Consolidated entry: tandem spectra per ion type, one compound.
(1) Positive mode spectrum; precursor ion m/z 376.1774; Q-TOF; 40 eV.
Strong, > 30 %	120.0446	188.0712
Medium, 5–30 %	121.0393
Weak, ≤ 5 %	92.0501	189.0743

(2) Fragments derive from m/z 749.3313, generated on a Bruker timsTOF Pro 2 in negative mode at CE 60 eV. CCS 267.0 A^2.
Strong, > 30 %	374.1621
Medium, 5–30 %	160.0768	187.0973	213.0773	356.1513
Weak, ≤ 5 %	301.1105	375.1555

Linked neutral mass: 375.1701 from 376.1774 as [M+H]+; 375.1693 from 749.3313 as [2M-H]-
1. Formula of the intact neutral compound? C21H21N5O2
2. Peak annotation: from the [M+H]+ precursor, 188.0712 C11H10NO2+; 120.0446 C7H6NO+
3. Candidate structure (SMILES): CCc1n[nH]c(-c2ccccc2NC(=O)c2ccc(NC(=O)C3CC3)cc2)n1
